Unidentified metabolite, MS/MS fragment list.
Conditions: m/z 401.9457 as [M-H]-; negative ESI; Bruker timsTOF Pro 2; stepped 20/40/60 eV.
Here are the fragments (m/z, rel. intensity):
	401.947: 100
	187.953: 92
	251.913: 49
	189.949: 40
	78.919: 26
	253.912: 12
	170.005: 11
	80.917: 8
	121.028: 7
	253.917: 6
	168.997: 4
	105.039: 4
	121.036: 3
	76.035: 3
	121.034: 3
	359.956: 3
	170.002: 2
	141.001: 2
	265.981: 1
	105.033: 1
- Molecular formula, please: C14H11BrFNO5S
- In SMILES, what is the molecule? Brc1cc(F)ccc1NS(=O)(=O)c1cc(C(=O)O)ccc1OC
